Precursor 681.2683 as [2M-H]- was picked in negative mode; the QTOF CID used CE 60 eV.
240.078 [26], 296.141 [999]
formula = C18H19N3O4
smiles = CC(C)(C)n1cc(C(=O)Nc2ccc3oc(C(=O)O)cc3c2)c(C)n1
